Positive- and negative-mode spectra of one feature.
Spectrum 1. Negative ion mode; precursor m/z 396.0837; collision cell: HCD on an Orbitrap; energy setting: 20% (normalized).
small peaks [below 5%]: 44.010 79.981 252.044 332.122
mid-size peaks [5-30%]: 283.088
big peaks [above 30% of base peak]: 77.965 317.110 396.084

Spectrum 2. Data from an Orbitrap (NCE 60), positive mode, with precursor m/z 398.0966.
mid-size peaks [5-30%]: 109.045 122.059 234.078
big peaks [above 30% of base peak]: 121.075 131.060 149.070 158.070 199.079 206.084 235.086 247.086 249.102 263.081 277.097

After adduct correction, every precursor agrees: 397.0910 from 396.0837 as [M-H]-; 397.0893 from 398.0966 as [M+H]+.
Formula	C17H17F2N3O4S
Fragments	from the [M+H]+ precursor, 277.097 C17H13N2O2+, 131.060 C8H7N2+, 109.045 C7H6F+
Smiles	COc1ccc(C(F)(F)C(=O)Nc2ccc3c(c2)N(S(N)(=O)=O)CC3)cc1
